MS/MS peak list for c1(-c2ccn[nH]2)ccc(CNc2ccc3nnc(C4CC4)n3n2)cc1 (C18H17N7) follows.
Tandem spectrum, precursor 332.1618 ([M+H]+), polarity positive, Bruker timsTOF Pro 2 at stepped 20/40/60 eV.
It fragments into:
**s, 30-100%** 157.077 [C10H9N2+] / 332.162 [C18H18N7+]
**m, 5-30%** 127.055 / 128.062 / 176.094 [C8H10N5+]
**w, 0-5%** 103.054 / 145.076 [C9H9N2+] / 172.087 [C10H10N3+]
